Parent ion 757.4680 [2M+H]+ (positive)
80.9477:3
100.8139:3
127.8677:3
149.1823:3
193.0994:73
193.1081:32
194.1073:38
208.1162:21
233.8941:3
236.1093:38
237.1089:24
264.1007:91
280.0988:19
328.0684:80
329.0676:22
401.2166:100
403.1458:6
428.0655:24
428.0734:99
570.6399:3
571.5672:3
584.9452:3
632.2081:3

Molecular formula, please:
C24H30N2O2
What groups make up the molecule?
urea, benzene ring
Propose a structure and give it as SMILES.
CC1CC(CCNC(=O)N2Cc3ccccc3CC2c2ccccc2)CCO1
Instrument:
Bruker timsTOF Pro 2
Collision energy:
60 eV
CCS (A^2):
274.1
